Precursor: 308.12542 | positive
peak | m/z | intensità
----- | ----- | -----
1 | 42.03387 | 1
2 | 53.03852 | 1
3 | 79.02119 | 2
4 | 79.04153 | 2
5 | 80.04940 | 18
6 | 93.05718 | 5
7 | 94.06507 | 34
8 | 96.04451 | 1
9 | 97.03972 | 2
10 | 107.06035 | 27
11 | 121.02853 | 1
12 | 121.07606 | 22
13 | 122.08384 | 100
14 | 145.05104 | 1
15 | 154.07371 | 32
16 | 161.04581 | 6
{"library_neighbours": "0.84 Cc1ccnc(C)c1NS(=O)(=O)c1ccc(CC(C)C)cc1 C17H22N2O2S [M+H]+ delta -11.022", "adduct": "[M+H]+", "formula": "C15H13N7O", "precursor_ion": "C15H14N7O+", "fragments": "122.08384 C7H10N2+, 121.07606 C7H9N2+, 107.06035 C6H7N2+, 80.04940 C5H6N+", "name": "4-(3-{imidazo[1,2-a]pyrazin-3-yl}-1,2,4-oxadiazol-5-yl)-N,N-dimethylpyridin-2-amine", "smiles": "CN(C)c1cc(-c2nc(-c3cnc4cnccn34)no2)ccn1", "instrument": "Orbitrap ID-X", "collision_energy": "NCE 60%"}
